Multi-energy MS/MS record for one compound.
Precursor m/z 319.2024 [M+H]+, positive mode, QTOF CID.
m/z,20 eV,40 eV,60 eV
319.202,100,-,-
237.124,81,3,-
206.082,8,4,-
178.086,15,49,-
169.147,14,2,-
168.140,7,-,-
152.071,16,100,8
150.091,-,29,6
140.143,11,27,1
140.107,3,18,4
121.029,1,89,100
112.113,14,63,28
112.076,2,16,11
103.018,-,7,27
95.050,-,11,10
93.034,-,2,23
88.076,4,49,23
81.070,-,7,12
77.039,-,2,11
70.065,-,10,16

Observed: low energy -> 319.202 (C18H27N2O3+) base peak; high energy -> 121.029 (C7H5O2+) base peak.
Question: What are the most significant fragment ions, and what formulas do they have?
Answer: 237.124 C12H17N2O3+, 178.086 C10H12NO2+, 169.147 C10H19NO+, 152.071 C8H10NO2+, 150.091 C9H12NO+, 140.143 C9H18N+, 140.107 C8H14NO+, 121.029 C7H5O2+
Question: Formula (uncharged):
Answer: C18H26N2O3
Question: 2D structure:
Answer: CNC(=O)c1ccc(OC(C)C(=O)N(C)C2CCCCC2)cc1
